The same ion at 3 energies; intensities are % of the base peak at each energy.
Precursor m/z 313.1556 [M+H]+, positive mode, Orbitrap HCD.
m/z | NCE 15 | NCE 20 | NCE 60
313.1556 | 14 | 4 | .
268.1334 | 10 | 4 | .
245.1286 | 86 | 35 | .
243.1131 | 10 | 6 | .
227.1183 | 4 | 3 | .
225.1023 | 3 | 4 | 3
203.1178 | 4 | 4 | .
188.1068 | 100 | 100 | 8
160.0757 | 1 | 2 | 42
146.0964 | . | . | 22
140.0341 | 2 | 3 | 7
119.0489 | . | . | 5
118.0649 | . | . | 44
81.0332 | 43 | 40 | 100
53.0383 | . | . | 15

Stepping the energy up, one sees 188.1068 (C12H14NO+) lose its lead to 81.0332 (C5H5O+).
{"formula": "C18H20N2O3", "smiles": "CC(=O)Nc1ccc(C2(C(=O)NCc3ccco3)CCC2)cc1", "name": "1-(4-ACETAMIDOPHENYL)-N-[(FURAN-2-YL)METHYL]CYCLOBUTANE-1-CARBOXAMIDE"}
